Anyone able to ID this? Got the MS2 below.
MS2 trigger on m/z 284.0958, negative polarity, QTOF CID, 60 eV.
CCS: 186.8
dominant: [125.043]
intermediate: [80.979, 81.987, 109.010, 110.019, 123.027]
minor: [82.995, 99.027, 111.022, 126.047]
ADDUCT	[M-H]-
FRAGMENTS	125.043 C7H9S-; 123.027 C7H7S-; 110.019 C6H6S-; 109.010 C6H5S-; 81.987 C4H2S-; 80.979 C4HS-
FORMULA	C13H19NO4S
RDBE	5
SMILES	COCCC(NC(=O)c1ccc(C(C)C)s1)C(=O)O
NAME	4-methoxy-2-{[5-(propan-2-yl)thiophen-2-yl]formamido}butanoic acid
